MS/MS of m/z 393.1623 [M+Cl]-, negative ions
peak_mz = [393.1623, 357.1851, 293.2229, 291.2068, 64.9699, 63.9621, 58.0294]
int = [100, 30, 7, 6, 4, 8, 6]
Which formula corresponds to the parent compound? C17H30N2O4S. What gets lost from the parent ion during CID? ClH (hydrogen chloride) to 357.1851. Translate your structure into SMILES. CC(=O)N1CC2(C1)C(C(=O)NC(C)(C)CC(C)(C)C)CCS2(=O)=O. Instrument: Orbitrap ID-X, MSn scans merged into one pseudo-MS2. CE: merged NCE 20/30/40/60.
